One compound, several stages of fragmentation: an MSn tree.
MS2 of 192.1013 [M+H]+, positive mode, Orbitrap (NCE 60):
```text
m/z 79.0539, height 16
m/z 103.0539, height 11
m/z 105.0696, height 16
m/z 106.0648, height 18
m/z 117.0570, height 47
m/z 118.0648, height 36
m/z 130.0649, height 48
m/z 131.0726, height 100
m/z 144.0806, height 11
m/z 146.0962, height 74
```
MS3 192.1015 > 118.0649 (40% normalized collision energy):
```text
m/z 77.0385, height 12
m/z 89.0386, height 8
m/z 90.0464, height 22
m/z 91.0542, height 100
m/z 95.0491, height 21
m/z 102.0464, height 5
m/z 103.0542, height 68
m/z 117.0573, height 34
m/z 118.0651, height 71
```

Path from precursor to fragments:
C11H14NO2+ -(C3H6O2)-> C8H8N+
{"formula": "C11H13NO2", "smiles": "CC1CC(C(=O)O)c2ccccc2N1"}
